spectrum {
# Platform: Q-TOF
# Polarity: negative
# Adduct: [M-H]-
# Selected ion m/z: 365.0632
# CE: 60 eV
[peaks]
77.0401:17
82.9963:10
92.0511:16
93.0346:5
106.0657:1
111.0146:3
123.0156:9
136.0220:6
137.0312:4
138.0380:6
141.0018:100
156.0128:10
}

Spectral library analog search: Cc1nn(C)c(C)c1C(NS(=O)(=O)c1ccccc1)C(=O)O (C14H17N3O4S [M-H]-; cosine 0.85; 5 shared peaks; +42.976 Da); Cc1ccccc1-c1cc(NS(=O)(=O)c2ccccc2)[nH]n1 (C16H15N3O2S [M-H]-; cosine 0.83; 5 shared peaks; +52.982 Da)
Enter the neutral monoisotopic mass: 366.0708
What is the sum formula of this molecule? C16H18N2O4S2
Q: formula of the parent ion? C16H17N2O4S2-
Please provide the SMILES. O=C(O)c1sccc1CN1CCN(S(=O)(=O)c2ccccc2)CC1
